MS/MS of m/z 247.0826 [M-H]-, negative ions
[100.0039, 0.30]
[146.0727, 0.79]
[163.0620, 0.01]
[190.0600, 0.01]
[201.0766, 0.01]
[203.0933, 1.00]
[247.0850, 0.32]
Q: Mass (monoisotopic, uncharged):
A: 248.0909
Q: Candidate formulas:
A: C8H16ClF3N2O (-1.8 ppm), C11H20O2S2 (-2.4 ppm), C11H12N4O3 (-4.3 ppm), C7H16N6S2 (+8.4 ppm); 14 CHNOPSFCl formulas within 10 ppm
Q: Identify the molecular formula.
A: C11H12N4O3
Q: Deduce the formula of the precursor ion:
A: C11H11N4O3-
Q: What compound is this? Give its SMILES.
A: Cc1cc(C)n2ncc(C(=O)NCC(=O)O)c2n1
Q: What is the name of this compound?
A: 2-({5,7-dimethylpyrazolo[1,5-a]pyrimidin-3-yl}formamido)acetic acid
Q: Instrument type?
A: Bruker timsTOF Pro 2
Q: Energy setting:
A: 20 eV
Q: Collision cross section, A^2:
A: 151.3
